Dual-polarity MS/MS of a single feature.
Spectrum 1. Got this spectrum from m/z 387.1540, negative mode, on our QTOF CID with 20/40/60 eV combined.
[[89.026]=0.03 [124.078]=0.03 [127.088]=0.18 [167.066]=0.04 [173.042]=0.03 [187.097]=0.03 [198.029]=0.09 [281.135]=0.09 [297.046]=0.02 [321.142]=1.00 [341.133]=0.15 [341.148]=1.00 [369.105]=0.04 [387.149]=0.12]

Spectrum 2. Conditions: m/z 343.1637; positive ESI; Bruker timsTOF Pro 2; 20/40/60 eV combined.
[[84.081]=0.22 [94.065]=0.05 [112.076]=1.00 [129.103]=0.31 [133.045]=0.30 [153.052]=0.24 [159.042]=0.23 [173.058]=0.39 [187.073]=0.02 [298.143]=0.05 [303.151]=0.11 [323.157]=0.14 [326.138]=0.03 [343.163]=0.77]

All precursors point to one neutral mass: 342.1558 from 387.1540 as [M+HCOO]-, 342.1564 from 343.1637 as [M+H]+.
{"formula": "C17H21F3N2O2", "fragments": "from the [M+HCOO]- precursor, 341.148 C17H20F3N2O2-, 321.142 C17H19F2N2O2-, 127.088 C6H11N2O-", "smiles": "CC(CC(=O)N1CCC(C(N)=O)CC1)c1ccc(C(F)(F)F)cc1"}
